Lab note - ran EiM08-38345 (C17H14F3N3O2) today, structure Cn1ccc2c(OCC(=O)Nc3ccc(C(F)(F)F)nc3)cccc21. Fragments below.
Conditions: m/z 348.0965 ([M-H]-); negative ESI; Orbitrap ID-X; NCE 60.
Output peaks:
ms2 <- data.frame(mzs = c(131.037, 146.022, 146.060, 161.032, 162.016, 201.027, 274.059, 275.067, 290.090),
  intensities = c(0.68, 0.03, 1.00, 0.07, 0.18, 0.18, 0.03, 0.10, 0.10),
  ann = c("C8H5NO-", "C6H3F3N-", "C9H8NO-", "C6H4F3N2-", NA, NA, NA, NA, "C15H11F3N3-"))
